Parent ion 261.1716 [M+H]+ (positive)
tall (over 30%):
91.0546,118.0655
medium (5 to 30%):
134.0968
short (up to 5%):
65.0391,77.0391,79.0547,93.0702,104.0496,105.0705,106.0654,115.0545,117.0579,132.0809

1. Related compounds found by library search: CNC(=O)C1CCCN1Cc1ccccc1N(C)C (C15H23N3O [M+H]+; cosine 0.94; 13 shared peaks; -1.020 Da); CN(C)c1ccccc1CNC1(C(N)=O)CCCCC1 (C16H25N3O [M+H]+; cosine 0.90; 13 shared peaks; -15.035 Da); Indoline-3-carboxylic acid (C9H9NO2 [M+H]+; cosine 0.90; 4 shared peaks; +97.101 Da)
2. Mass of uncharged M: 260.1637
3. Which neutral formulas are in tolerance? C14H20N4O (+2.4 ppm), C9H20F4N4 (+7.4 ppm), C13H24O5 (+7.5 ppm), C7H17FN10 (+8.3 ppm); 8 CHNOPSFCl formulas within 10 ppm
4. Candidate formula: C14H20N4O
5. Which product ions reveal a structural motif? 91.0546 = benzyl/tropylium, 77.0391 = phenyl
6. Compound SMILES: Cc1nnc(CN(C)Cc2ccccc2N(C)C)o1
7. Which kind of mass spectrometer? Bruker timsTOF Pro 2
8. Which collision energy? 60 eV
9. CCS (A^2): 156.1
